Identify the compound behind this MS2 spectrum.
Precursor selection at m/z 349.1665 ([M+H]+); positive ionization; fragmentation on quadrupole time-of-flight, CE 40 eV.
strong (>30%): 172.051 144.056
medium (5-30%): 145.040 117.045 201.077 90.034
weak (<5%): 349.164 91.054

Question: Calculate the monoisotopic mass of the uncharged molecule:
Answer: 348.1586
Question: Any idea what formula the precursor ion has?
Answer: C20H21N4O2+
Question: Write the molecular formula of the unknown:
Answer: C20H20N4O2
Question: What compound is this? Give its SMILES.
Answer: O=C(c1cccc(-n2cncn2)c1)N1CCC(CO)(c2ccccc2)C1
